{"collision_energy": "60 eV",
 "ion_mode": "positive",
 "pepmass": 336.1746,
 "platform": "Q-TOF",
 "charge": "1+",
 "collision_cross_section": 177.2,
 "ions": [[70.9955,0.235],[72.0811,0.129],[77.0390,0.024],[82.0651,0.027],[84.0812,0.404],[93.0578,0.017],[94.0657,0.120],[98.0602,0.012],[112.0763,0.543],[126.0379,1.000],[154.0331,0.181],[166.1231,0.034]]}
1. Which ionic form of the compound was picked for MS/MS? [M+H]+
2. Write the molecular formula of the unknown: C17H25N3O2S
3. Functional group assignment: amide, piperidine, pyrrolidine, thiazole
4. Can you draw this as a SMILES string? CCc1nc(CC(=O)N2CCC(C(=O)N3CCCC3)CC2)cs1
